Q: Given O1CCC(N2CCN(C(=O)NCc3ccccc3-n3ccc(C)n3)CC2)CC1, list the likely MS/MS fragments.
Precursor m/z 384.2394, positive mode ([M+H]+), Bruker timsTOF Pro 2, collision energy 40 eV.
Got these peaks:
| ProductMz | Rel. Int. | label |
| ----- | ----- | ----- |
| 87.0918 | 0.04 | C4H11N2+ |
| 99.0917 | 0.04 | C5H11N2+ |
| 130.0654 | 0.02 |  |
| 144.0813 | 0.05 |  |
| 154.0657 | 0.03 | C11H8N+ |
| 156.0684 | 0.03 | C10H8N2+ |
| 171.0922 | 1.00 | C11H11N2+ |
| 171.1498 | 0.26 | C9H19N2O+ |
| 214.0982 | 0.06 | C12H12N3O+ |
CCS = 201.0
